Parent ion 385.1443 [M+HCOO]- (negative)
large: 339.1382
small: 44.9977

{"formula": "C16H24N2O4S", "smiles": "CC(C)NS(=O)(=O)c1ccc(C(=O)N2CCC(C)C(O)C2)cc1", "instrument": "Orbitrap ID-X", "collision_energy": "15% (normalized)"}
